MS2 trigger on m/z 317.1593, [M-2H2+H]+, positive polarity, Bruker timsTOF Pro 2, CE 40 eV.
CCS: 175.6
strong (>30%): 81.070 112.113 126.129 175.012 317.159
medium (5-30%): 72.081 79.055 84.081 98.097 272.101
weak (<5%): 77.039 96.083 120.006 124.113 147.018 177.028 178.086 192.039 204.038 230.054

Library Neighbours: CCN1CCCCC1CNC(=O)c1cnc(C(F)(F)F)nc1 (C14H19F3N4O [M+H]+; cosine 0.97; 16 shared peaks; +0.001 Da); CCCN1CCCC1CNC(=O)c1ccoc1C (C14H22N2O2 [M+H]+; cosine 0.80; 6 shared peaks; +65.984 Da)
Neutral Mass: 320.1848
Formula: C16H24N4O3
Precursor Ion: C16H21N4O3+
Groups: amide, methoxy, tertiary amine, piperidine, pyrrolidine, pyrimidine
Smiles: COc1ncnc(OC)c1C(=O)N1CCC2(CCCN2C)CC1
